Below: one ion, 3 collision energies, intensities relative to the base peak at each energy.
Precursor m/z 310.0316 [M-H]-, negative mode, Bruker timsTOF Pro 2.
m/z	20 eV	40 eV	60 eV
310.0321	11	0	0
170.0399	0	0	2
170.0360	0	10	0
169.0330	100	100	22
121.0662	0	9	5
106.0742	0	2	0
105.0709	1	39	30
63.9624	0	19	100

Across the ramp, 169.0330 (C8H9O2S-) is the base peak at the low end and 63.9624 (O2S-) at the high end.
Q: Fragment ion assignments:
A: 169.0330 C8H9O2S-, 105.0709 C8H9-, 63.9624 O2S-
Q: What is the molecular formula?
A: C14H14ClNO3S
Q: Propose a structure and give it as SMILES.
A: Cc1ccc(S(=O)(=O)Nc2cc(Cl)ccc2O)cc1C
Q: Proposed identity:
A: N-(5-chloro-2-hydroxyphenyl)-3,4-dimethylbenzene-1-sulfonamide
